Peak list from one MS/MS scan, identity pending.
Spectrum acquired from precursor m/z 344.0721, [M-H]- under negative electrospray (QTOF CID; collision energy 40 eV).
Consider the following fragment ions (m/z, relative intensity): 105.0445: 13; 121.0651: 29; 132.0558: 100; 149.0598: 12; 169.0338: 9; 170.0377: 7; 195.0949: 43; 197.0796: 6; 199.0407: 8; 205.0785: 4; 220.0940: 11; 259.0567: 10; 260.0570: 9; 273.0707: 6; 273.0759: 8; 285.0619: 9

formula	C16H15N3O4S
smiles	Cc1cc(S(=O)(=O)NCc2ccc(C#N)cn2)cc(C(=O)O)c1C
name	5-{[(5-cyanopyridin-2-yl)methyl]sulfamoyl}-2,3-dimethylbenzoic acid
